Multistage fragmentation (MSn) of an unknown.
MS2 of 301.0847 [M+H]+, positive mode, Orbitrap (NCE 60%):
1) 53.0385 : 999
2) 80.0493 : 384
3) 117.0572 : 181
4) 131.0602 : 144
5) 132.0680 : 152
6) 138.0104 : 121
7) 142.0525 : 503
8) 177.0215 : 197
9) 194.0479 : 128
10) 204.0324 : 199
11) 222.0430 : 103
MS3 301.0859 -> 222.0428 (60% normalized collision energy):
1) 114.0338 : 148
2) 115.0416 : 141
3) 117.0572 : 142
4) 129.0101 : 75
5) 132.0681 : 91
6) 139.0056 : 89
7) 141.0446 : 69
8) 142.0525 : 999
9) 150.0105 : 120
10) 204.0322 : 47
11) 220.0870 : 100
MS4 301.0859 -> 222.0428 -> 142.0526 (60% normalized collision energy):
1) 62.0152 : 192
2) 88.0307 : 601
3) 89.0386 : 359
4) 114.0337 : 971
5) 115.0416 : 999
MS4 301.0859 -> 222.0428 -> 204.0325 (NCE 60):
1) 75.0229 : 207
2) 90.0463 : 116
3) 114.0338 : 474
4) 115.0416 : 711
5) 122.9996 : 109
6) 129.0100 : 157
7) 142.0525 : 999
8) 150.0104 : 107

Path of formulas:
C15H14ClN4O+ -(C5H5N)-> C10H9ClN3O+ -(CH3ClNO)-> C9H6N2+
C15H14ClN4O+ -(C5H5N)-> C10H9ClN3O+ -(H2O)-> C10H7ClN3+
Q: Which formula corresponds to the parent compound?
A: C15H13ClN4O
Q: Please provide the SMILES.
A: N#CC1(CC(=O)Nc2ccn(-c3ccccc3Cl)n2)CC1
